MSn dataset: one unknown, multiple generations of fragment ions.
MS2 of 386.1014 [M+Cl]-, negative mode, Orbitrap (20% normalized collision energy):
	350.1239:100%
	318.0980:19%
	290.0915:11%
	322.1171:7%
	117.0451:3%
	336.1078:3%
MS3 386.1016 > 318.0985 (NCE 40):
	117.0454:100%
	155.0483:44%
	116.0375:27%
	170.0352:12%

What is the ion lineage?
C18H17ClN5O3- -(CH5ClO)-> C17H12N5O2-
- Formula: C18H17N5O3
- Write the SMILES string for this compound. COC(=O)C(Cc1ccccc1)NC(=O)c1cccc(-n2cnnn2)c1
